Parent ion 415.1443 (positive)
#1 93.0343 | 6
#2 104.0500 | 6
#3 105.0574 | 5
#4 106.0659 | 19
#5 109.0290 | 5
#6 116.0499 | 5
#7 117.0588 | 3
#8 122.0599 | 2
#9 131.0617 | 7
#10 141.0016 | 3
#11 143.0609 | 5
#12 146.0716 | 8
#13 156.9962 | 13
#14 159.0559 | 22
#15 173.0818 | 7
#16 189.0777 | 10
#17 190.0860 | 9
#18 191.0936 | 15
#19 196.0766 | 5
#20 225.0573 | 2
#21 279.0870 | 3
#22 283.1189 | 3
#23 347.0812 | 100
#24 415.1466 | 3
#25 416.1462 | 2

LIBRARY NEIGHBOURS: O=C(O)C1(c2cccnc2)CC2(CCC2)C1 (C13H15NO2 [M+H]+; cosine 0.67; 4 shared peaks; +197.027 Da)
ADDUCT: [M+H]+
FORMULA: C20H22N4O4S
FRAGMENTS: 347.0812 C15H15N4O4S+; 159.0559 C9H7N2O+; 106.0659 C7H8N+
RDBE: 12
SMILES: Cc1c(NS(=O)(=O)c2ccc(OC3CCCC3)cc2)cccc1-n1cn[nH]c1=O
INSTRUMENT: Bruker timsTOF Pro 2
COLLISION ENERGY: stepped 20/40/60 eV
CCS: 219.3
